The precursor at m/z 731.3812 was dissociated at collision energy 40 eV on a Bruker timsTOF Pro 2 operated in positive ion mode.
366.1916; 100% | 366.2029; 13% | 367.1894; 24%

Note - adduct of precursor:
[2M+H]+
Based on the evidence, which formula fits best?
C20H23N5O2
Top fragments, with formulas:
366.1916 C20H24N5O2+
